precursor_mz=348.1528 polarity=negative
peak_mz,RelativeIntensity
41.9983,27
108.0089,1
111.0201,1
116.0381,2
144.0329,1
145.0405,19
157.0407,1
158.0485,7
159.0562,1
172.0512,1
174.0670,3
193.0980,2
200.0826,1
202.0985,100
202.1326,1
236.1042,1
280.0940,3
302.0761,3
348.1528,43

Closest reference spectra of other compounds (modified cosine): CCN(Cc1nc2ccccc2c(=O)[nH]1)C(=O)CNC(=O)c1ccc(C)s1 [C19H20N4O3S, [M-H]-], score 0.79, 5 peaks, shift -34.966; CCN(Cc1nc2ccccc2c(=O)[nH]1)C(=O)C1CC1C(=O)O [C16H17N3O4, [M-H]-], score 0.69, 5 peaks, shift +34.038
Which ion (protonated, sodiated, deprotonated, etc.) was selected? [M-H]-
Best-fit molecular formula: C18H21F2N3O2
Marker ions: 41.9983 = cyanate
SMILES: C1CC(F)(F)CCC1C(=O)N(CC)Cc1nc2ccccc2c(=O)[nH]1
Instrument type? Orbitrap ID-X, MSn scans merged into one pseudo-MS2
Collision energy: merged NCE 20/30/40/60
